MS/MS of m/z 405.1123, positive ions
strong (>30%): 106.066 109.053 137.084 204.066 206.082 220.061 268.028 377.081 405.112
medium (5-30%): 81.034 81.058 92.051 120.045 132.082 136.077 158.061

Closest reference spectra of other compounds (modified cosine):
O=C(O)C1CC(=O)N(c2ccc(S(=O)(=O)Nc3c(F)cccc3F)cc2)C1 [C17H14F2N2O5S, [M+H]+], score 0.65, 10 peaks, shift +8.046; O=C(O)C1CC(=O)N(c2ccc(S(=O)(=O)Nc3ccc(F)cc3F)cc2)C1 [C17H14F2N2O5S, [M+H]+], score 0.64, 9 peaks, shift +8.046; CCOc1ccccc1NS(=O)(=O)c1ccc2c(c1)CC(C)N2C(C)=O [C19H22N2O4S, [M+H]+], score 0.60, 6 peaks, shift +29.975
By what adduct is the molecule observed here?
[M+H]+
Which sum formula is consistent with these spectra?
C19H20N2O6S
Parent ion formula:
C19H21N2O6S+
Assign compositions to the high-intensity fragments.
206.082 C11H12NO3+, 204.066 C11H10NO3+, 137.084 C8H11NO+
Structural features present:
carboxylic acid, lactam, aniline nitrogen, sulfonamide, benzene ring
SMILES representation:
CCOc1cccc(NS(=O)(=O)c2ccc(N3CC(C(=O)O)CC3=O)cc2)c1
Which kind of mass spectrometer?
Bruker timsTOF Pro 2
Which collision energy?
stepped 20/40/60 eV
Collision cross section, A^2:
192.0
